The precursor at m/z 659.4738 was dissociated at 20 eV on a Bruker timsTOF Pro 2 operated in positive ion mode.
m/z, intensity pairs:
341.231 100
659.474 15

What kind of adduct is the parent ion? [2M+Na]+
Formula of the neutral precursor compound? C18H30N4O
